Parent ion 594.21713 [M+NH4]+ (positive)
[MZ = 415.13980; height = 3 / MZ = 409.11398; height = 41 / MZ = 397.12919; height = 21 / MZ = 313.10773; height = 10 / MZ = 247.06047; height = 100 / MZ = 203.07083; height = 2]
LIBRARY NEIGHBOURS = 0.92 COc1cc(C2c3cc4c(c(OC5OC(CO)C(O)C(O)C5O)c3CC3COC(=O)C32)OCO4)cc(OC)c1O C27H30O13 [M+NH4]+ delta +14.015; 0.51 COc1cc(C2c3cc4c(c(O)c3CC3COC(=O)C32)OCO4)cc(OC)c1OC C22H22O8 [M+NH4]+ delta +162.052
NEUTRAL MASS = 576.1843
CANDIDATE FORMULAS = C28H32O13 (-1.7 ppm), C19H32Cl2F6N6O3 (+2.8 ppm), C37H20N8 (+3.8 ppm), C27H33ClN4O6S (+4.1 ppm), C17H37Cl2F2N6O7P (+4.6 ppm); 367 CHNOPSFCl formulas within 5 ppm
FORMULA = C28H32O13
PRECURSOR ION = C28H36NO13+
SMILES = COc1cc(C2c3cc4c(c(OC5OC(CO)C(O)C(O)C5O)c3CC3COC(=O)C32)OCO4)cc(OC)c1OC
NAME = (-)-beta-Peltatin-5-o-beta-D-glucopyranoside
MAIN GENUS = Podophyllum
INSTRUMENT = Orbitrap ID-X
COLLISION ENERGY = 20% (normalized)
